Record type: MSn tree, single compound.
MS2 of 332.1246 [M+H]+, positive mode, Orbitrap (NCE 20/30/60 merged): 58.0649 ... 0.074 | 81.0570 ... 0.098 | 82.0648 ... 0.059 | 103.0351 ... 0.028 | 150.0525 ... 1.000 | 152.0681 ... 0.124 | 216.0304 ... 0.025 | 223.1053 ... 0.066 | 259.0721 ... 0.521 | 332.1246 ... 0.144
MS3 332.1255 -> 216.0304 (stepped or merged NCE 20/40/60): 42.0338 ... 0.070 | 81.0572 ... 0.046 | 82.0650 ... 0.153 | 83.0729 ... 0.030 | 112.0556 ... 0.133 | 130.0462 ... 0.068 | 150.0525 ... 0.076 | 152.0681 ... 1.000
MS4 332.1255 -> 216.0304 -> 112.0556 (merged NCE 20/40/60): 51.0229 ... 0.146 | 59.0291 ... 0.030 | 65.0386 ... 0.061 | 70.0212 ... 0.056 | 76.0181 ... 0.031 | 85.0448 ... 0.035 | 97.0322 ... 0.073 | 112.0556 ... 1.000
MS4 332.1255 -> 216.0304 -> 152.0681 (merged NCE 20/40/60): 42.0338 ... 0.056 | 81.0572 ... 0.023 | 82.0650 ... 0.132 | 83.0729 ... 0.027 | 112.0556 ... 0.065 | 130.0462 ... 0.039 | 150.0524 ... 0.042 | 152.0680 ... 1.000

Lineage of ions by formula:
C11H21F3N3O3S+ -(C5H12N2O)-> C6H9F3NO2S+ -(O2S)-> C6H9F3N+
1. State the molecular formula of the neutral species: C11H20F3N3O3S
2. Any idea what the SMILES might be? CN(C)S(=O)(=O)C1CN(CC(=O)NCC)CC1C(F)(F)F
